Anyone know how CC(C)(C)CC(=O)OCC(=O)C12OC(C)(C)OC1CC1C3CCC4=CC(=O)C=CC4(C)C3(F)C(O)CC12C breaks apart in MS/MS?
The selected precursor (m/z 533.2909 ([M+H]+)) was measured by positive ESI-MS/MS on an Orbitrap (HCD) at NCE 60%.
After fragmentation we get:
# m/z;Abund
225.127;0.056
223.112;0.049
213.128;0.042
171.080;0.090
159.080;0.051
147.080;0.090
121.065;0.064
99.080;0.073
71.085;0.190
57.070;1.000
45.033;0.067
